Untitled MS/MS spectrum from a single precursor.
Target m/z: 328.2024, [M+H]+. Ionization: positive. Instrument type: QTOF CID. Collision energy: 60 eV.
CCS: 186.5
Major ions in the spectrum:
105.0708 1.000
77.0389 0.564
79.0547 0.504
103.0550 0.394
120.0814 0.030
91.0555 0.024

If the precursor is [M+H]+, then M = 328.2024 - 1.0073 = 327.1951 Da.
Taking C19H25N3O2 from the 27 candidates at 10 ppm (+1.4 ppm error, RDBE 9).
Fragment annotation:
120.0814 C8H10N+, loss of C11H16N2O2
105.0708 C8H9+, loss of C11H17N3O2
103.0550 C8H7+, loss of C11H19N3O2
79.0547 C6H7+, loss of C13H19N3O2
77.0389 C6H5+, loss of C13H21N3O2; phenyl
Best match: COCc1cccc(Cn2nc(C)c(C3CCCC(=O)N3)c2C)c1 [C19H25N3O2]
